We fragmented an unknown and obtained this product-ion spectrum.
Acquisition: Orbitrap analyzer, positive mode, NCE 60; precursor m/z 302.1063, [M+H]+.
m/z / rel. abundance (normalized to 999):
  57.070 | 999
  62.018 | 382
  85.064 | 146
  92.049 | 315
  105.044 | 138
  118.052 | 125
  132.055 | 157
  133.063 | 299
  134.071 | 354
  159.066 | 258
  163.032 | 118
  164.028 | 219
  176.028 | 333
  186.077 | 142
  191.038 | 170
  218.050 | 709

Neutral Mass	301.0997
Diagnostic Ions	57.070 = butyl cation
Formula	C14H15N5OS
Rdbe	10
Smiles	O=C(CC(C)C)Nc1cccc(-c2nn3cnnc3s2)c1
Name	3-methyl-N-[3-([1,2,4]triazolo[3,4-b][1,3,4]thiadiazol-6-yl)phenyl]butanamide
